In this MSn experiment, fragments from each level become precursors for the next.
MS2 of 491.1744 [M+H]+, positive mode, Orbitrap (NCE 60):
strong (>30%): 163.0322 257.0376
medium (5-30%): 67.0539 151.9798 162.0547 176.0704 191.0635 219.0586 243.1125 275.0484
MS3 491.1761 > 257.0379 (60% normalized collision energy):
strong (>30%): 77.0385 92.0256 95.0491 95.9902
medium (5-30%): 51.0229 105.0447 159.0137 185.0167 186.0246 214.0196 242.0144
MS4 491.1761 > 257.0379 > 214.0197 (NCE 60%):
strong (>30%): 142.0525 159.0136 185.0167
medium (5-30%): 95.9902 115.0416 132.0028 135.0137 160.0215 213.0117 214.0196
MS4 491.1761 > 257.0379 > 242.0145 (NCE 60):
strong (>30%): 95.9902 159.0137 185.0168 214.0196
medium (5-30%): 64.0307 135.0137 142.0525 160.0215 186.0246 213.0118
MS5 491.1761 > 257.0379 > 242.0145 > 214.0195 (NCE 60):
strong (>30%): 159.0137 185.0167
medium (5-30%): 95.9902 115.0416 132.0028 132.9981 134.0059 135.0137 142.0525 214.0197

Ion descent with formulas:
C26H27N4O4S+ -(C13H18N2O2)-> C13H9N2O2S+ -(C2H3O)-> C11H6N2OS+
C26H27N4O4S+ -(C13H18N2O2)-> C13H9N2O2S+ -(CH3)-> C12H6N2O2S+ -(CO)-> C11H6N2OS+
Q: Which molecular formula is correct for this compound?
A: C26H26N4O4S
Q: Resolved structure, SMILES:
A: COc1cccc(NC(=O)C2CCCN(c3nc4ccsc4c(=O)n3-c3cccc(OC)c3)C2)c1
Q: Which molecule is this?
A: N-(3-METHOXYPHENYL)-1-[3-(3-METHOXYPHENYL)-4-OXO-3H,4H-THIENO[3,2-D]PYRIMIDIN-2-YL]PIPERIDINE-3-CARBOXAMIDE
